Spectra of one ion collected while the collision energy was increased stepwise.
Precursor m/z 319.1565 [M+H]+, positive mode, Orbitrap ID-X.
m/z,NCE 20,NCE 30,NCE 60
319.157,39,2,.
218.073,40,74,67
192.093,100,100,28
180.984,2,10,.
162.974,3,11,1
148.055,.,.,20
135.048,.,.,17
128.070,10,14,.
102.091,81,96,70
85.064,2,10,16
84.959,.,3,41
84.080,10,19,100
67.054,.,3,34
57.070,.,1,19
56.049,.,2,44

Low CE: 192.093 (C10H11FN3+) most intense. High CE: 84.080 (C5H10N+) most intense.
FRAGMENTS: 218.073 C11H9FN3O+, 192.093 C10H11FN3+, 128.070 C6H10NO2+, 102.091 C5H12NO+, 85.064 C5H9O+, 84.080 C5H10N+, 67.054 C5H7+, 57.070 C4H9+
FORMULA: C16H19FN4O2
SMILES: Cn1nc(NC(=O)N2CCCC2CO)cc1-c1ccc(F)cc1
